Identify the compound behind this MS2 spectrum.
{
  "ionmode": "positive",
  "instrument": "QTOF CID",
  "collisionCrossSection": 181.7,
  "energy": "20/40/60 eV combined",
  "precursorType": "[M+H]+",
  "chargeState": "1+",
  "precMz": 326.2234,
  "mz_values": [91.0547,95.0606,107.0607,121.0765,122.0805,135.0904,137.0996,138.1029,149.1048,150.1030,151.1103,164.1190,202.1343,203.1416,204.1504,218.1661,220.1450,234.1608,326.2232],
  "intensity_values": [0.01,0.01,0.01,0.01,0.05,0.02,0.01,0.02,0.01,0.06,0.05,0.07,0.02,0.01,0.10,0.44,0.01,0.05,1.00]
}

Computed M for [M+H]+: 326.2234 - 1.0073 = 325.2161
Only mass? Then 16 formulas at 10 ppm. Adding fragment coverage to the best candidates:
C17H28FN3O2 -1.3 ppm, 90%
C20H27N3O +2.2 ppm, 92%
C15H33FNO3P -6.4 ppm, 91%
C13H24FN9 +6.9 ppm, 92%
C17H31N3OS -8.2 ppm, 91%
The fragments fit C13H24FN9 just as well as C20H27N3O, but the true formula is C20H27N3O (+2.2 ppm, RDBE 9).
Key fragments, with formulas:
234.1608 C13H20N3O+, loss of toluene (C7H8)
218.1661 C13H20N3+, loss of C7H8O
204.1504 C12H18N3+, loss of C8H10O
164.1190 C9H14N3+, loss of C11H14O
151.1103 C10H15O+, loss of C10H13N3
150.1030 C8H12N3+, loss of C12H16O
Candidate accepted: c1cccc(CC2(CO)CCCN(c3ccnc(C(C)C)n3)C2)c1, C20H27N3O.
